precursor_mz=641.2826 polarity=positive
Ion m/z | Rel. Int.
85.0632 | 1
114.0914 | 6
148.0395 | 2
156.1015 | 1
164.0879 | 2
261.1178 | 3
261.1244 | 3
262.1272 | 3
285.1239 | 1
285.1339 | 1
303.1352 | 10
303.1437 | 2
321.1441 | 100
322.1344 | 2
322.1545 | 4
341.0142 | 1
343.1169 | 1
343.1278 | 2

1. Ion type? [2M+H]+
2. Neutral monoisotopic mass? 320.1372
3. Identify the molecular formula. C16H20N2O5
4. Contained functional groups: carboxylic acid; amide; benzene ring
5. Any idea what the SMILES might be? NC(=O)c1cccc(C(=O)N(CCC(=O)O)CC2CCCO2)c1
6. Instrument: Bruker timsTOF Pro 2
7. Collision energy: 40 eV
8. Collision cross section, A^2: 236.9
